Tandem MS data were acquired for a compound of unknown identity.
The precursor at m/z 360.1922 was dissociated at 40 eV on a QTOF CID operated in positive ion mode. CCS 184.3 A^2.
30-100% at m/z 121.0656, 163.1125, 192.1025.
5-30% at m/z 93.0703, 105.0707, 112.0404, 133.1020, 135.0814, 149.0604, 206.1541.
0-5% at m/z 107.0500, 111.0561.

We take [M+H]+, so the intact neutral weighs 360.1922 - 1.0073 = 359.1849 Da.
Got 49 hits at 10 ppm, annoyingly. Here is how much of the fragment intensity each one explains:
C12H25N9O2S -0.7 ppm, 100%
C19H25N3O4 +1.2 ppm, 100%
C16H26FN3O5 -2.0 ppm, 100%
C14H26ClN7O2 +3.5 ppm, 100%
C13H26N7O3P +4.0 ppm, 100%
Tie-break: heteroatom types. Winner C19H25N3O4 (+1.2 ppm, RDBE 9); runner-up C12H25N9O2S needs more element kinds.
Interpreting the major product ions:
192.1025 C11H14NO2+, loss of C8H12N2O2
163.1125 C11H15O+, loss of C8H11N3O3
149.0604 C9H9O2+, loss of C10H17N3O2
135.0814 C9H11O+, loss of C10H15N3O3
133.1020 C10H13+, loss of C9H13N3O4
121.0656 C8H9O+, loss of C11H17N3O3
112.0404 C5H6NO2+, loss of C14H20N2O2
105.0707 C8H9+, loss of C11H17N3O4
93.0703 C7H9+, loss of C12H17N3O4
Q: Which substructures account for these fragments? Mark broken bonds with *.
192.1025 *CN(C)C(=O)COc1ccc(*)c(C)c1
163.1125 *COc1ccc(C(C)C)c(C)c1
149.0604 *C(=O)COc1ccc(*)c(C)c1
133.1020 *c1ccc(C(C)C)c(C)c1
Confirmed: c1(NC(=O)CN(C)C(=O)COc2ccc(C(C)C)c(C)c2)cc(C)on1 (C19H25N3O4).
